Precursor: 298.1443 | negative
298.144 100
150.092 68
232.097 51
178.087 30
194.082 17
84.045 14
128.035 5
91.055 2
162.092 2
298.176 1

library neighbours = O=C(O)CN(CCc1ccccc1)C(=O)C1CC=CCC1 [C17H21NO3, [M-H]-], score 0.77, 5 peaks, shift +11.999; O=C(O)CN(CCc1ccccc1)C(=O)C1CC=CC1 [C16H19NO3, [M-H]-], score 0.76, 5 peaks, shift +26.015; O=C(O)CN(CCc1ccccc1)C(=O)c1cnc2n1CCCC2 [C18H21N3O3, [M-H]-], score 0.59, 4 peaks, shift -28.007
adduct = [M-H]-
formula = C18H21NO3
groups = carboxylic acid, amide, benzene ring
name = 2-(1-{bicyclo[2.2.1]hept-5-en-2-yl}-N-(2-phenylethyl)formamido)acetic acid
smiles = O=C(O)CN(CCc1ccccc1)C(=O)C1CC2C=CC1C2
instrument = Orbitrap ID-X
collision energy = NCE 20%
